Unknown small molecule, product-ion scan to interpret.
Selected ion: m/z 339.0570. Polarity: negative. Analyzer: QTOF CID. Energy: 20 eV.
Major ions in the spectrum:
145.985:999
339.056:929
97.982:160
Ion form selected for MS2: [M-H]-
Neutral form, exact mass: 340.0639
What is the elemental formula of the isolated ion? C11H14F3N4OS2-
Fragmentation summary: 145.985 C3H4N3S2-, 97.982 C2N3S-
Label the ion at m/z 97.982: C2N3S-
The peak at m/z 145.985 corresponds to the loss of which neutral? C8H10F3NO
Q: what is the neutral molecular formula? C11H15F3N4OS2
Equivalents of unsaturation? 5
Which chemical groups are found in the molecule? urea, thioether, trifluoromethyl
Output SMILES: CSc1nsc(NC(=O)NC2CCCC(C(F)(F)F)C2)n1
